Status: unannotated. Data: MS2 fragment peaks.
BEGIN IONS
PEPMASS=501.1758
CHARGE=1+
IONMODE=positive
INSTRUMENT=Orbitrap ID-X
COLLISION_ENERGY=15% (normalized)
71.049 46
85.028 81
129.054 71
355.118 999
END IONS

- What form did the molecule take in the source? [M+H]+
- What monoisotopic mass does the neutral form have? 500.1682
- What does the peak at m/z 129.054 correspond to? C6H9O3+
- Based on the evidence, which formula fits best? C26H28O10
- What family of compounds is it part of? Phenylpropanoids and polyketides / Flavonoids
- Biosynthetic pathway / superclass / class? Shikimates and Phenylpropanoids; Flavonoids
- Substructure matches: phenol, alcohol, glycoside, benzene ring, prenyl
- Annotation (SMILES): CC(C)=CCc1c(O)cc(O)c2c(=O)c(OC3OC(C)C(O)C(O)C3O)c(-c3ccc(O)cc3)oc12
- Substance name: Baohuoside II
- Taxonomic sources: Epimedium sagittatum, Epimedium wushanense and others
